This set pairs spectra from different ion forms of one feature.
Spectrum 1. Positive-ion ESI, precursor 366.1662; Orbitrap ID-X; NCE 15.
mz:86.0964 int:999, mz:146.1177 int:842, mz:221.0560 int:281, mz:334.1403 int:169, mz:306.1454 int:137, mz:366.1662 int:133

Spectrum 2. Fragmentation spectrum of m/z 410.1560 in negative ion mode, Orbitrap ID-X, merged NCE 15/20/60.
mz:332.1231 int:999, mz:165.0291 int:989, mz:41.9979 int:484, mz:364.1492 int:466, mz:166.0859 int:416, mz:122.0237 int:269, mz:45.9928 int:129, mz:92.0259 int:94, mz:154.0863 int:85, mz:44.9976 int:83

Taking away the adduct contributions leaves 365.1589 from 366.1662 as [M+H]+, 365.1578 from 410.1560 as [M+HCOO]-.
Identify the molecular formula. C17H23N3O6
Product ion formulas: from the [M+H]+ precursor, 334.1403 C16H20N3O5+; 306.1454 C15H20N3O4+; 221.0560 C10H9N2O4+; 146.1177 C7H16NO2+; 86.0964 C5H12N+
Candidate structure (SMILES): COC(=O)C(CC(C)C)NC(=O)CCNC(=O)c1ccc([N+](=O)[O-])cc1
